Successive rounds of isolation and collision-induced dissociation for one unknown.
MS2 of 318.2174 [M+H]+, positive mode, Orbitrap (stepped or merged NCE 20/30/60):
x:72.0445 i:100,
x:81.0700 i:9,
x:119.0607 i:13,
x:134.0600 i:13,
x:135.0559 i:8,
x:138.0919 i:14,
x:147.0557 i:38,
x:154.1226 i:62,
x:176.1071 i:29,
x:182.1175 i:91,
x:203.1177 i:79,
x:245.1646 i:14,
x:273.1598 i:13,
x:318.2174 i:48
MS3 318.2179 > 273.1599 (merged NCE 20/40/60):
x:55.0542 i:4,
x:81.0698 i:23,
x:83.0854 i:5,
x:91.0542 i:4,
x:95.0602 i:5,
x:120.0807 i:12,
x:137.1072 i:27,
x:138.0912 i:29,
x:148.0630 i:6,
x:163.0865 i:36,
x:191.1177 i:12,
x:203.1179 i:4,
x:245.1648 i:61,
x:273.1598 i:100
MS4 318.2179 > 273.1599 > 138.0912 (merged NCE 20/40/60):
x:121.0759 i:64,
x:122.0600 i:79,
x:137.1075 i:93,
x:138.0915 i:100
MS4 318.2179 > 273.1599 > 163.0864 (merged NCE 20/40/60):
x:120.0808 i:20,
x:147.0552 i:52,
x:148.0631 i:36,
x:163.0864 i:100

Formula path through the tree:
C18H28N3O2+ -(C2H7N)-> C16H21N2O2+ -(C8H9NO)-> C8H12NO+
C18H28N3O2+ -(C2H7N)-> C16H21N2O2+ -(C7H10O)-> C9H11N2O+
Identify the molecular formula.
C18H27N3O2
Canonical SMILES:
O=C(Nc1cncc(C(C)C)c1)C1CCC(C(=O)N(C)C)CC1
